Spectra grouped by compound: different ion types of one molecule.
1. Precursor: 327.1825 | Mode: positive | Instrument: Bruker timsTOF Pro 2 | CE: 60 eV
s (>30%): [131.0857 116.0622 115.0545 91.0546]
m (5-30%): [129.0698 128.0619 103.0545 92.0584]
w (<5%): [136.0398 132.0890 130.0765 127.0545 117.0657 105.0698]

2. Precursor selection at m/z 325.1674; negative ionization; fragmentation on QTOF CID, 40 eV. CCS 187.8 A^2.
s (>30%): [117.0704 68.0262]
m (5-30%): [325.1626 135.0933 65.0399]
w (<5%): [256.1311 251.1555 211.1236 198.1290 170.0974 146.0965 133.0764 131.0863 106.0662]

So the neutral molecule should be 326.1752 from 327.1825 as [M+H]+, 326.1747 from 325.1674 as [M-H]-.
Formula	C18H22N4O2
Fragments	from the [M+H]+ precursor, 131.0857 C10H11+; 129.0698 C10H9+; 116.0622 C9H8+; 115.0545 C9H7+; 91.0546 C7H7+
Name	(3R,4S)-3-{[(4-cyclopropylphenyl)methyl]amino}-4-(1H-1,2,3-triazol-1-yl)cyclopentane-1-carboxylic acid
Smiles	O=C(O)C1CC(NCc2ccc(C3CC3)cc2)C(n2ccnn2)C1
